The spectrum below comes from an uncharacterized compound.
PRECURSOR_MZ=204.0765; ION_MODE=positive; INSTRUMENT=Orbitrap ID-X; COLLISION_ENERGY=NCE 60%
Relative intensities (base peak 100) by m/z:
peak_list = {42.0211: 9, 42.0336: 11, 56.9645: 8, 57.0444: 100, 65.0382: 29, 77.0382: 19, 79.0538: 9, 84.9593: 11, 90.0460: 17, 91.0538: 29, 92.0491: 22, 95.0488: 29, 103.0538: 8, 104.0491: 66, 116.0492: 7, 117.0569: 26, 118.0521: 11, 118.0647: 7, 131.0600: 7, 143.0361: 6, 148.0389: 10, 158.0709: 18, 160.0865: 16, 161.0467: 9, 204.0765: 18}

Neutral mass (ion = [M+H]+): 204.0765 - 1.0073 = 203.0692 Da.
We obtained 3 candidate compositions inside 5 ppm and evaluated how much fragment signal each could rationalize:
C10H9N3O2 -1.2 ppm, 96%
C7H13ClF3N +1.8 ppm, 0%
C5H10ClN7 +3.0 ppm, 31%
Discriminating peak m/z 95.0488: C10H9N3O2 explains as C6H7O+; C5H10ClN7 has no candidate.
Fragment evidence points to C10H9N3O2; deviation -1.2 ppm, 8 rings plus double bonds.
Assign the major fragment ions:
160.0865 C9H10N3+, loss of carbon dioxide (CO2)
158.0709 C9H8N3+, loss of formic acid (or H2O + CO) (CH2O2)
95.0488 C6H7O+, loss of C4H3N3O
79.0538 C6H7+, loss of C4H3N3O2
77.0382 C6H5+, loss of C4H5N3O2; phenyl
What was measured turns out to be Cn1ncnc1-c1ccc(C(=O)O)cc1, i.e. C10H9N3O2.
